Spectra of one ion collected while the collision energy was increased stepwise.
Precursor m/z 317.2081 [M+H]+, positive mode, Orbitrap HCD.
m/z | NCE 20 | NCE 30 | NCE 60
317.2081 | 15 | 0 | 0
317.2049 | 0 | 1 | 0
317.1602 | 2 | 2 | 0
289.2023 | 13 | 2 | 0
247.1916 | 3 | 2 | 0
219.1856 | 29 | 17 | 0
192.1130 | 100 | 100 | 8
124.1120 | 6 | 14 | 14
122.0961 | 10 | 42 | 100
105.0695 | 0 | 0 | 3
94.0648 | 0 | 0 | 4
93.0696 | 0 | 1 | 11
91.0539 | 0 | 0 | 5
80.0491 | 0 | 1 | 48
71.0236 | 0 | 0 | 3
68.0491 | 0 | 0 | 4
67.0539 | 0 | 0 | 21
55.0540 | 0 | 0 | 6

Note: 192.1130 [C10H14N3O+] is the top peak at low CE, replaced by 122.0961 [C8H12N+] once the energy is high.
1. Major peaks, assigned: 192.1130 C10H14N3O+; 124.1120 C8H14N+; 122.0961 C8H12N+; 93.0696 C7H9+; 80.0491 C5H6N+; 67.0539 C5H7+
2. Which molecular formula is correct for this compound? C16H24N6O
3. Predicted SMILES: CC(C)(C)c1cn(C2CC3CCC(C2)N3Cc2nnco2)nn1
